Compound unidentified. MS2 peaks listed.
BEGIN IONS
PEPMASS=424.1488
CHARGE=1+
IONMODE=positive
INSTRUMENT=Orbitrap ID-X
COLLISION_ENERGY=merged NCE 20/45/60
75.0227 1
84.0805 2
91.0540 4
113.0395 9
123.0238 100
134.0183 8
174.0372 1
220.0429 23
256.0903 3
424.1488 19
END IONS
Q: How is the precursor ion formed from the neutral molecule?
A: [M+H]+
Q: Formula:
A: C23H22FN3O2S
Q: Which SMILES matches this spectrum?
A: O=C(c1ccc(F)cc1)N1CCCN(C(=O)c2csc(Cc3ccccc3)n2)CC1
